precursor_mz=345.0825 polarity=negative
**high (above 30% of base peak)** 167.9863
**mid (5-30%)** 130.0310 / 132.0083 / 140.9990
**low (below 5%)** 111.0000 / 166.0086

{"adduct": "[M-H]-", "formula": "C15H17ClF2N2O3", "fragments": "167.9863 C7H3ClNO2-, 132.0083 C7H2NO2-", "groups": "amide; lactam; benzene ring; aryl chloride", "smiles": "O=C(CC1CCCC(=O)N1)Nc1cccc(Cl)c1OCC(F)F", "instrument": "Bruker timsTOF Pro 2", "collision_energy": "60 eV", "ccs": "176.9"}
